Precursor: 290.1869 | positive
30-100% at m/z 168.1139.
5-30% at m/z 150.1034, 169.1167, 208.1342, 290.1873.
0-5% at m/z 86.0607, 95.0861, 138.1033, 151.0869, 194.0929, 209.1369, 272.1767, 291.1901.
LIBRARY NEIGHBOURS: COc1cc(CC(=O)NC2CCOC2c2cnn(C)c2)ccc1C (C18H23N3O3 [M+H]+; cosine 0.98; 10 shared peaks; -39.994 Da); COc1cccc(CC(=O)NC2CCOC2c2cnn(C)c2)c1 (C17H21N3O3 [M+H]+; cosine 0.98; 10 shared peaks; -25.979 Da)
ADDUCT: [M+H]+
NEUTRAL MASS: 289.1790
FORMULA: C16H23N3O2
SMILES: Cn1cc(C2OCCC2NC(=O)CC2=CCCCC2)cn1
INSTRUMENT: Bruker timsTOF Pro 2
COLLISION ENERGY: 20 eV
CCS: 176.8
